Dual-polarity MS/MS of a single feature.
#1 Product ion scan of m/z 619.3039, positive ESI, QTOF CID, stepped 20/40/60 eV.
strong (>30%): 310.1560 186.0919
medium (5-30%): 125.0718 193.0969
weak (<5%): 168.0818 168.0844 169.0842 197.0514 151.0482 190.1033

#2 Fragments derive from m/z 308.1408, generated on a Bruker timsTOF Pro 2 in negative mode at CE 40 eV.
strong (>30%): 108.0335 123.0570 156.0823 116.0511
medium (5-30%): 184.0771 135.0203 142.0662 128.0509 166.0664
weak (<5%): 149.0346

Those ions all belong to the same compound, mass 309.1483 from 619.3039 as [2M+H]+; 309.1481 from 308.1408 as [M-H]-.
Q: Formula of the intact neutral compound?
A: C18H19N3O2
Q: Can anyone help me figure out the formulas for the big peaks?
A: from the [2M+H]+ precursor, 310.1560 C18H20N3O2+, 193.0969 C10H13N2O2+, 186.0919 C12H12NO+, 125.0718 C6H9N2O+
Q: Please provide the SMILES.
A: Cn1cc(NC(=O)CCCc2c[nH]c3ccccc23)ccc1=O
